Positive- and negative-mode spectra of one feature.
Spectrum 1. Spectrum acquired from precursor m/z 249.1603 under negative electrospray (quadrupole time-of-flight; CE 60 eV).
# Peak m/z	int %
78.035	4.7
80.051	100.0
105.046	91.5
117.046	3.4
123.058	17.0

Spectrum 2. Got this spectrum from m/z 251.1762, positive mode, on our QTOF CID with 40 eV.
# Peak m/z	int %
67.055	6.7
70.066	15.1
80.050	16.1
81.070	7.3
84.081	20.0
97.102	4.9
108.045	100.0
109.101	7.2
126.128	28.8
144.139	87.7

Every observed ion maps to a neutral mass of 250.1676 from 249.1603 as [M-H]-, 250.1689 from 251.1762 as [M+H]+.
Which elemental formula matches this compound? C14H22N2O2. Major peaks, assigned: from the [M+H]+ precursor, 144.139 C8H18NO+; 126.128 C8H16N+; 108.045 C6H6NO+; 84.081 C5H10N+; 80.050 C5H6N+. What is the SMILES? Cc1cc[nH]c1C(=O)N1CCC(CO)(C(C)C)C1.
